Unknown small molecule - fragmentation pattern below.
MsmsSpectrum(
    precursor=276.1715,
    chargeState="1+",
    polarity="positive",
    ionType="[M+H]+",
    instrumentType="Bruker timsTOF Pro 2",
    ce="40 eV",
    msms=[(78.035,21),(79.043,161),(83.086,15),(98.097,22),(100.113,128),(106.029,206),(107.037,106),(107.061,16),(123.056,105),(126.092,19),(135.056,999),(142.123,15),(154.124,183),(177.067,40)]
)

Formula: C15H21N3O2
Smiles: CC1(C)CCN(C(=O)CCNC(=O)c2ccncc2)C1
